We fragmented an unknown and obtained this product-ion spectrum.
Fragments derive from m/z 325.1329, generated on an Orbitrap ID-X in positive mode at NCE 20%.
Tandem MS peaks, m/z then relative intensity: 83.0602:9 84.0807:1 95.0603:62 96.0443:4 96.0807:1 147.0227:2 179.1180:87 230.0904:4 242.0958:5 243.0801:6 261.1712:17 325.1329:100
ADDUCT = [M+H]+
FORMULA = C14H20N4O3S
SMILES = Cc1cc(CN2CCC(S(=O)(=O)c3nccn3C)CC2)on1
